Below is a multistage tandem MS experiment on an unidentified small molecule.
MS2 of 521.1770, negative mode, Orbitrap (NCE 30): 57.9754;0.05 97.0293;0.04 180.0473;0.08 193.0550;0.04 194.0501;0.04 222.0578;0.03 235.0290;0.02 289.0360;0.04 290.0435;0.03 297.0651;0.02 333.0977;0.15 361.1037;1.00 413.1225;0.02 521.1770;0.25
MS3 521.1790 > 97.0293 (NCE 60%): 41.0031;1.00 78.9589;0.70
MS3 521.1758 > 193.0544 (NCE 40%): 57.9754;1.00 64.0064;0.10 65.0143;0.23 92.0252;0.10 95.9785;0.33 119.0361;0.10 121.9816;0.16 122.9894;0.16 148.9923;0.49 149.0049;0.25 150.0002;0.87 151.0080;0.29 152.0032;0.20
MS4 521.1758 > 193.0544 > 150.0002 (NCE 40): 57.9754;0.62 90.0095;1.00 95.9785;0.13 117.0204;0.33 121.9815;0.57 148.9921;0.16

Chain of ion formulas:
C23H27F2N6O4S- -(C18H22F2N6O2S)-> C5H5O2-
1. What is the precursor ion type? [M-H]-
2. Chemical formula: C23H28F2N6O4S
3. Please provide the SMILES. CCCSc1nc(NC2CC2c2ccc(F)c(F)c2)c2nnn(C3CC(OCCO)C(O)C3O)c2n1
4. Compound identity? Ticagrelor
